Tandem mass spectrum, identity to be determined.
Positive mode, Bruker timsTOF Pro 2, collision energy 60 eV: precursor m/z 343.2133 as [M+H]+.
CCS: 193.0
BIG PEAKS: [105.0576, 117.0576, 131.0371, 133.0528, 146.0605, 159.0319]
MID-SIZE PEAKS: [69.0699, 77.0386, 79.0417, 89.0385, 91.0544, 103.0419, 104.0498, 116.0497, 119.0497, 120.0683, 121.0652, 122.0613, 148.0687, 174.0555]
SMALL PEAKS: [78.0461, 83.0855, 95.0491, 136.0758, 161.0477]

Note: [M+H]+ assumed; M = 343.2133 - 1.0073 = 342.2060 Da.
Filtering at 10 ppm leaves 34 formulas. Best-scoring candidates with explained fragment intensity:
C19H26N4O2 +1.3 ppm, 93%
C16H27FN4O3 -2.0 ppm, 76%
C17H31N2O3P -3.5 ppm, 71%
C14H27ClN8 +3.8 ppm, 75%
C12H23FN10O +5.8 ppm, 86%
With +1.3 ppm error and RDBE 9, C19H26N4O2 fits the fragments better than the alternatives.
So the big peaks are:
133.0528 C6H5N4+, loss of C13H22O2
131.0371 C6H3N4+, loss of C13H24O2
121.0652 C8H9O+, loss of C11H18N4O
105.0576 C7H7N+, loss of C12H20N3O2
91.0544 C7H7+, loss of C12H20N4O2
89.0385 C7H5+, loss of C12H22N4O2
79.0417 C5H5N+, loss of C14H22N3O2
77.0386 C6H5+, loss of C13H22N4O2; phenyl
69.0699 C5H9+, loss of C14H18N4O2
Substructures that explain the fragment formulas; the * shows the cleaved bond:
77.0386 *c1ccc(*)cc1
The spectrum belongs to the C19H26N4O2 compound COc1ccc(-n2cc(C(=O)NC3CCC(C)(C)CC3C)nn2)cc1.
